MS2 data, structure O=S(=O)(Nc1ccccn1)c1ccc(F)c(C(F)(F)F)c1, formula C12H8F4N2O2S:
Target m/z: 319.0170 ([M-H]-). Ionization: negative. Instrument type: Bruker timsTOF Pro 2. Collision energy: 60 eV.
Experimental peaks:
Major (above 30% of base peak)	91.0306 93.0463 178.0288
Moderate (5-30%)	165.0459 175.0306 179.0144 195.0375 213.0272 253.0401
Minor (below 5%)	143.0119 163.0183 234.0422
Ion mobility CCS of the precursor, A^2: 159.2
